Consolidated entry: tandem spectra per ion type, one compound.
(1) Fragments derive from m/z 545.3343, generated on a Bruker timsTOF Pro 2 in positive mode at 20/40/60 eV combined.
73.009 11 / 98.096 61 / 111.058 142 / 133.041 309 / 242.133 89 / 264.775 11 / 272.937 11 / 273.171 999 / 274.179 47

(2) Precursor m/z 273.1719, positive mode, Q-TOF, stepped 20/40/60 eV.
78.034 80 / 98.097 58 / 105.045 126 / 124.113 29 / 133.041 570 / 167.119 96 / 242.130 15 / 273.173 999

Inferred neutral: 272.1635 from 545.3343 as [2M+H]+, 272.1646 from 273.1719 as [M+H]+
1. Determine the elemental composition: C15H20N4O
2. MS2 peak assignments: from the [M+H]+ precursor, 167.119 C9H15N2O+; 133.041 C7H5N2O+; 105.045 C6H5N2+; 98.097 C6H12N+; 78.034 C5H4N+
3. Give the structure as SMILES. CN1C2CCC1CN(C(=O)c1cc(C#N)cn1C)CC2
